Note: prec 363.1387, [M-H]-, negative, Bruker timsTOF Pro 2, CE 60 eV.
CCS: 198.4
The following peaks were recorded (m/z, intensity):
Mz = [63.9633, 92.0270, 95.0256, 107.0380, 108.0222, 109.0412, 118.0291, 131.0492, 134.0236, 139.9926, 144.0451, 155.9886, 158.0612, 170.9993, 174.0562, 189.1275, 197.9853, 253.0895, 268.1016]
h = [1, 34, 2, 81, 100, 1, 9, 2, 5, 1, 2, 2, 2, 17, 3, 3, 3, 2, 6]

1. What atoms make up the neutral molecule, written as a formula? C18H24N2O4S
2. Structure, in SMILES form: Cc1noc(NS(=O)(=O)c2ccc(OCC3CCCCC3)cc2)c1C
